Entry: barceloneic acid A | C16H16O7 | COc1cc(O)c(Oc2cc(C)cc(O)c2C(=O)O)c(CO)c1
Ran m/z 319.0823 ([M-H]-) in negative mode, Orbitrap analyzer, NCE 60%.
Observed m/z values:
#m/e,RelativeIntensity
122.0375,2
123.0089,10
123.0453,8
125.0245,23
136.0168,2
153.0193,100
154.0273,6
213.0554,4
214.0632,2
225.0553,3
241.0500,7
260.0680,5
